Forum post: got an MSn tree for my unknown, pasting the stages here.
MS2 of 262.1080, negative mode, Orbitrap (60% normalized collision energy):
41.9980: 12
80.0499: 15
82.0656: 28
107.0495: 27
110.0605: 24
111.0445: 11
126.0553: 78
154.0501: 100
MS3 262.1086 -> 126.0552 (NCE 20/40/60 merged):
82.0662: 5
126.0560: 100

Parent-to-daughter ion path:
C14H16NO4- -(C8H8O2)-> C6H8NO2-
ADDUCT	[M-H]-
FORMULA	C14H17NO4
SMILES	C1CCC(C(=O)O)N(C(=O)OCc2ccccc2)C1
NAME	(S)-1-N-Cbz-Pipecolinic acid
